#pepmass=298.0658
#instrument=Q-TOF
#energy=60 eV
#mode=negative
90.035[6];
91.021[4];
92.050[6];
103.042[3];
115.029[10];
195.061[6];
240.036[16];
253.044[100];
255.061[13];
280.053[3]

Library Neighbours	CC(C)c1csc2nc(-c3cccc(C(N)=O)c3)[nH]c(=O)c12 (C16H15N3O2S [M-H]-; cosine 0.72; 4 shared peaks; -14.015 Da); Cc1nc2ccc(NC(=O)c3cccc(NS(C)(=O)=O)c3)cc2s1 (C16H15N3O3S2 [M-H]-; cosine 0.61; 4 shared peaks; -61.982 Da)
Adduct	[M-H]-
Formula	C15H13N3O2S
Fragments	255.061 C14H11N2OS-; 253.044 C14H9N2OS-; 240.036 C13H8N2OS-; 92.050 C6H6N-; 90.035 C6H4N-
Smiles	Cc1sc2nc(-c3cccc(C(N)=O)c3)[nH]c(=O)c2c1C
Name	3-{5,6-dimethyl-4-oxo-3H,4H-thieno[2,3-d]pyrimidin-2-yl}benzamide
